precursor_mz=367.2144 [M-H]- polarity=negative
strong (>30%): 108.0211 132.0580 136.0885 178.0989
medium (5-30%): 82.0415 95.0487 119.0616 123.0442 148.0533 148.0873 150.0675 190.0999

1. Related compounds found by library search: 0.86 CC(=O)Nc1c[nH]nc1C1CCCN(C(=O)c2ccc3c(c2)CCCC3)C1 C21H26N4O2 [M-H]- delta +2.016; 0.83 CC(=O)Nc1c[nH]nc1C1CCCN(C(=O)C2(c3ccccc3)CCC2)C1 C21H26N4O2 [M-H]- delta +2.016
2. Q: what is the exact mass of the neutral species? 368.2212
3. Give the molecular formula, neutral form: C21H28N4O2
4. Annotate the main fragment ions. 178.0989 C9H12N3O-; 148.0533 C7H6N3O-; 136.0885 C7H10N3-; 132.0580 C7H6N3-; 108.0211 C4H2N3O-
5. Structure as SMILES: CC(=O)Nc1c[nH]nc1C1CCCN(C(=O)c2ccc(C(C)(C)C)cc2)C1
6. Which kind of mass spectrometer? Bruker timsTOF Pro 2
7. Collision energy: 60 eV
8. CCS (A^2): 195.4
